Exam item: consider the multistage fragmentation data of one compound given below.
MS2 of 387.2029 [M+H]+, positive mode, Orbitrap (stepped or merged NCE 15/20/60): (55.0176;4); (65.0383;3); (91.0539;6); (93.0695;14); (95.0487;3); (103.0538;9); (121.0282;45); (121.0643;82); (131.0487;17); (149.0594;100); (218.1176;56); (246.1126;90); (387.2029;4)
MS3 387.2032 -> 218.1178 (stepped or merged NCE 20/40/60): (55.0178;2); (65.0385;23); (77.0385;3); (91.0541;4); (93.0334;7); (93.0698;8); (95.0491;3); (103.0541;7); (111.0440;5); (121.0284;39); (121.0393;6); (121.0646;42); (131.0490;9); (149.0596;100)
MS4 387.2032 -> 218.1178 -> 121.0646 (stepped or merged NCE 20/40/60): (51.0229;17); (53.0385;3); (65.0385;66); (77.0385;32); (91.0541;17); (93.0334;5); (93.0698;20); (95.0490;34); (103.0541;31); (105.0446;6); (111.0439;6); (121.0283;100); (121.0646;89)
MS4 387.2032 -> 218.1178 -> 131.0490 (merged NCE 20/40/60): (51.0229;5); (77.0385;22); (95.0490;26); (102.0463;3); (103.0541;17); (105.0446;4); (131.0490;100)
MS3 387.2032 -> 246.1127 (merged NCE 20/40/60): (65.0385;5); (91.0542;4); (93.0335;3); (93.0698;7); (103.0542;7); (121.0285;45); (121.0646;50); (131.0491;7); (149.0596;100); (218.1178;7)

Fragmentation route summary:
C20H27N4O4+ -(C7H11N3O2)-> C13H16NO2+ -(C5H7NO)-> C8H9O+
C20H27N4O4+ -(C7H11N3O2)-> C13H16NO2+ -(C4H9NO)-> C9H7O+
C20H27N4O4+ -(C6H11N3O)-> C14H16NO3+
Formula: C20H26N4O4
Smiles: CCOc1ccccc1C(=O)N1CCCC1C(=O)Nc1cnn(CCOC)c1
